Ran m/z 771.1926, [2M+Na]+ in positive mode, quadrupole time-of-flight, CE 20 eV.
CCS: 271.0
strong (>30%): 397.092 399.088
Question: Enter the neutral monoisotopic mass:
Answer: 374.1009
Question: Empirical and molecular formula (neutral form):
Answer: C17H18ClF3N2O2
